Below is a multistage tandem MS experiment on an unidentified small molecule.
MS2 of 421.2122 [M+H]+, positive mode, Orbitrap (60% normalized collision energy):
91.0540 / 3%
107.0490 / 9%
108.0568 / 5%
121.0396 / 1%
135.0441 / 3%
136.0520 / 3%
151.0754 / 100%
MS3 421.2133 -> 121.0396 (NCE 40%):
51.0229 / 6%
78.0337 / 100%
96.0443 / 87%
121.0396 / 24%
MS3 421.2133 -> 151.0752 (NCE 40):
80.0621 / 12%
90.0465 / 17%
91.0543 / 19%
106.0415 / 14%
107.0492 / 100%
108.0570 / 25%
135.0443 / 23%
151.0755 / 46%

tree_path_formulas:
C25H29N2O4+ -(C19H24O3)-> C6H5N2O+
C25H29N2O4+ -(C16H18N2O2)-> C9H11O2+
Q: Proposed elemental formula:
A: C25H28N2O4
Q: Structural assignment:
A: COc1ccc(CN(C(=O)c2ccc(OCC(C)C)cc2)c2ccccn2)cc1OC
